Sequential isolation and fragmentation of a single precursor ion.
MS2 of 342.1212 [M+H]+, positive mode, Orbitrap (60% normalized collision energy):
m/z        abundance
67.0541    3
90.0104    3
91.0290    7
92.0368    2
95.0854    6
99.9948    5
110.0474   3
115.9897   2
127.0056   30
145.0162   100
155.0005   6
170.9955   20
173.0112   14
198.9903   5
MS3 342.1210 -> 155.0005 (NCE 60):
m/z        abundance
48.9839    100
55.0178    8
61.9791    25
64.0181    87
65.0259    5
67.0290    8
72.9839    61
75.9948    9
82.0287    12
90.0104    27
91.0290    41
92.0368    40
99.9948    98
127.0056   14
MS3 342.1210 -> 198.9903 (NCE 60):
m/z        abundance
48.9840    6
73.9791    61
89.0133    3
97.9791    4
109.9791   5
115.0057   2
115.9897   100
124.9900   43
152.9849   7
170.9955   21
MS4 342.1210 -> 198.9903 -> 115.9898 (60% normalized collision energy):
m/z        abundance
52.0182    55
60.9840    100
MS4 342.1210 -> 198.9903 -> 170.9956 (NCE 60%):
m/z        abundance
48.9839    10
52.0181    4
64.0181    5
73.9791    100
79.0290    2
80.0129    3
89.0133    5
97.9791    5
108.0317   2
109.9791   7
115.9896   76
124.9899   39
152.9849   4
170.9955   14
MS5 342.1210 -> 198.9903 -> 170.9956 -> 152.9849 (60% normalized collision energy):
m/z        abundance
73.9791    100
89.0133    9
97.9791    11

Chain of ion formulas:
C15H21ClN3O4+ -(C9H17NO3)-> C6H4ClN2O+
C15H21ClN3O4+ -(C8H17NO)-> C7H4ClN2O3+ -(CO)-> C6H4ClN2O2+ -(H2O)-> C6H2ClN2O+
1. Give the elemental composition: C15H20ClN3O4
2. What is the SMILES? COC(=O)c1ncc(NC(=O)NCC2CCCC(C)O2)cc1Cl
